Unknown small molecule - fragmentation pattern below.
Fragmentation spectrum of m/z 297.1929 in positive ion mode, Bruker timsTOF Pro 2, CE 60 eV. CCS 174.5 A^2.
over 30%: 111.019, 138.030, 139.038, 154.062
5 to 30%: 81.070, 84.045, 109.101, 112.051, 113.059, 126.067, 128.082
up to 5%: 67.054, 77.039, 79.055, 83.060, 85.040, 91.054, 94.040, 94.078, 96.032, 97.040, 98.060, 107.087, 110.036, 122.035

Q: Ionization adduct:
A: [M+H]+
Q: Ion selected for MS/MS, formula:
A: C14H25N4O3+
Q: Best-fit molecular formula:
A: C14H24N4O3
Q: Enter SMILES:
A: C1(C)CCC(O)(CNC(=O)Nc2cc(OC)n(C)n2)CC1
